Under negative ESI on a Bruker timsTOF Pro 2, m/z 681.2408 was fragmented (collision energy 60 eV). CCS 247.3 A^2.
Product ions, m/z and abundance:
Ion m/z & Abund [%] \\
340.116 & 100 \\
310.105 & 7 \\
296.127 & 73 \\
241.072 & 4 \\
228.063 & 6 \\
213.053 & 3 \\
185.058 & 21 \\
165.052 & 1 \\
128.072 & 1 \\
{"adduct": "[2M-H]-", "neutral_mass": "341.1239", "formula": "C17H18F3NO3", "fragments": "340.116 C17H17F3NO3-, 296.127 C16H17F3NO-", "smiles": "CC1(C(=O)O)CCN(C(=O)C2CC2c2ccc(C(F)(F)F)cc2)C1", "name": "3-methyl-1-{2-[4-(trifluoromethyl)phenyl]cyclopropanecarbonyl}pyrrolidine-3-carboxylic acid"}
